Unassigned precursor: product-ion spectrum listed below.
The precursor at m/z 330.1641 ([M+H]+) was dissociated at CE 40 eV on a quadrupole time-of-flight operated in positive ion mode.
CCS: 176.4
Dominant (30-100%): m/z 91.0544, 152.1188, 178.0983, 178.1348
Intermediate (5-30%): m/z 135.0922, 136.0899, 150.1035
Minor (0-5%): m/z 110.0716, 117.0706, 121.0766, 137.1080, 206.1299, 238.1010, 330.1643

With [M+H]+ as the ion type, we get M = 330.1641 - 1.0073 = 329.1568.
Of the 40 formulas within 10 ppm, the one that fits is C18H23N3OS (+1.9 ppm, RDBE 9).
My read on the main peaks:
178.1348 C10H16N3+, loss of C8H8OS
178.0983 C9H12N3O+, loss of C9H12S
152.1188 C8H14N3+, loss of C10H10OS
150.1035 C8H12N3+, loss of C10H12OS
135.0922 C8H11N2+, loss of C10H13NOS
110.0716 C5H8N3+, loss of C13H16OS
91.0544 C7H7+, loss of C11H17N3OS; benzyl/tropylium
Substructure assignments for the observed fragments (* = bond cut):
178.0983 *C(=O)Nc1c2c(nn1C)CCCC2
152.1188 *Nc1c2c(nn1C)CCCC2
150.1035 *Nc1c2c(nn1C)CCCC2
135.0922 *c1c2c(nn1C)CCCC2
Assigned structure CC(SCc1ccccc1)C(=O)Nc1c2c(nn1C)CCCC2; molecular formula C18H23N3OS.
